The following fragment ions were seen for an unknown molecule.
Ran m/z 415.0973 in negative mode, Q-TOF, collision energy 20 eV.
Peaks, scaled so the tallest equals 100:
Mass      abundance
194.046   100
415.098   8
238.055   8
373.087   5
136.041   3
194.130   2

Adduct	[M-H]-
Precursor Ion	C20H19N2O6S-
Formula	C20H20N2O6S
Rdbe	12
Groups	ester; amide; benzene ring; thiophene
Smiles	CC(=O)Nc1sc2c(c1C(=O)OCC(=O)Nc1ccc3c(c1)OCO3)CCCC2
